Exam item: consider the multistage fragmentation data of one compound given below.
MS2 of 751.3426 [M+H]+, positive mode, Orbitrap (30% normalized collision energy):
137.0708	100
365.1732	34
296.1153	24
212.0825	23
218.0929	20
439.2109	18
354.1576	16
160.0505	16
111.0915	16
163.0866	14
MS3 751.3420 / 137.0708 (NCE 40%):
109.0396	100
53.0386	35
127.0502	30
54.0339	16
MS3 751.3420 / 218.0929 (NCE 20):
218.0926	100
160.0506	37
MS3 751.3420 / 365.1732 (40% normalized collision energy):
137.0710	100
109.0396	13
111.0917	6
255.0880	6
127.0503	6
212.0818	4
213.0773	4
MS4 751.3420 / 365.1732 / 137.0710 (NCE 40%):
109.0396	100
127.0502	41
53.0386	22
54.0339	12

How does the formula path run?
C37H43N12O6+, minus C30H34N10O5 gives C7H9N2O+
C37H43N12O6+, minus C26H31N9O4 gives C11H12N3O2+
C37H43N12O6+, minus C18H22N6O4 gives C19H21N6O2+, minus C12H12N4O gives C7H9N2O+
1. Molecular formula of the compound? C37H42N12O6
2. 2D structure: CCn1nc(C)cc1C(=O)Nc1nc2cc(C(N)=O)ccc2n1CC=CCn1c(NC(=O)c2cc(C)nn2CC)nc2cc(C(N)=O)cc(OCCCO)c21
3. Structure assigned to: STING agonist-3
